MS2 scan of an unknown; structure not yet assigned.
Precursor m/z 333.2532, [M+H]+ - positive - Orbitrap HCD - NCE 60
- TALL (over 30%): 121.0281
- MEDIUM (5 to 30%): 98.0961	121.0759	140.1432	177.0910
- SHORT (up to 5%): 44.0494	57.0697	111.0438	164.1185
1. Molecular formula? C20H32N2O2
2. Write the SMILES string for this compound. CCCCOc1ccc(C(=O)NCC2CCN(C(C)C)CC2)cc1
